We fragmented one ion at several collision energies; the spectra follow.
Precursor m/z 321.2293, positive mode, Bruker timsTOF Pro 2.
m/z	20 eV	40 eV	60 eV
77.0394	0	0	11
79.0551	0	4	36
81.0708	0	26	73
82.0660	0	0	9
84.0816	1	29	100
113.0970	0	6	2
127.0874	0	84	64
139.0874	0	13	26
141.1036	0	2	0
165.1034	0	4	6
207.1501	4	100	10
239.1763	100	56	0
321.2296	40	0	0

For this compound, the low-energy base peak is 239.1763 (C13H23N2O2+) and the high-energy base peak is 84.0816 (C5H10N+).
Q: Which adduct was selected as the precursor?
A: [M+H]+
Q: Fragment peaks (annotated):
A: 239.1763 C13H23N2O2+, 207.1501 C12H19N2O+, 139.0874 C7H11N2O+, 127.0874 C6H11N2O+, 84.0816 C5H10N+, 81.0708 C6H9+, 79.0551 C6H7+, 77.0394 C6H5+
Q: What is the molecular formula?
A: C17H28N4O2
Q: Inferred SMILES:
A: COC1CCCCC1NC(=O)N1CCCC1Cn1ccnc1C
